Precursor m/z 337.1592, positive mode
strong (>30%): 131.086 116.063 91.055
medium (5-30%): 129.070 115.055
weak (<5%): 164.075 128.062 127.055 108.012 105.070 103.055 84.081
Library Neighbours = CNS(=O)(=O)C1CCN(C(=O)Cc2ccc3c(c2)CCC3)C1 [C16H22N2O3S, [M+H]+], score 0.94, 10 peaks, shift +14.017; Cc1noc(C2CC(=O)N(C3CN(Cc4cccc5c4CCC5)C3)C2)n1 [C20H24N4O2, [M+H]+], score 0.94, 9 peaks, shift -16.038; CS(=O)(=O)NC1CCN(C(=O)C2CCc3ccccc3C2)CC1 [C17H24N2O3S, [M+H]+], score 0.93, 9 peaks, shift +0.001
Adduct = [M+H]+
Candidate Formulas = C17H24N2O3S (+3.5 ppm), C12H25ClN6OS (+6.0 ppm), C18H25O4P (+8.6 ppm); 48 CHNOPSFCl formulas within 10 ppm
Formula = C17H24N2O3S
Fragments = 164.075 C6H14NO2S+, 131.086 C10H11+, 129.070 C10H9+, 116.063 C9H8+, 115.055 C9H7+, 103.055 C8H7+, 91.055 C7H7+, 84.081 C5H10N+
Diagnostic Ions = 91.055 = benzyl/tropylium
Smiles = CC1C(C)S(=O)(=O)CCN1C(=O)NCc1ccc2c(c1)CCC2
Instrument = Bruker timsTOF Pro 2
Collision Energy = 60 eV
Ccs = 185.0
